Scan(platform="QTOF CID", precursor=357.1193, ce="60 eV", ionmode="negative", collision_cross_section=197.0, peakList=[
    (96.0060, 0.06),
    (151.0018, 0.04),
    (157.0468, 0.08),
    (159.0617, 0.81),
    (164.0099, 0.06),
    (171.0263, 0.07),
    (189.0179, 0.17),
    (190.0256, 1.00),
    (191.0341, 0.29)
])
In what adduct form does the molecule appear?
[M-H]-
Identify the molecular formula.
C18H19FN4OS
Putative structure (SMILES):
CCn1nc(C)c(CNC(=O)c2cc(-c3ccc(F)cc3)c(C)s2)n1
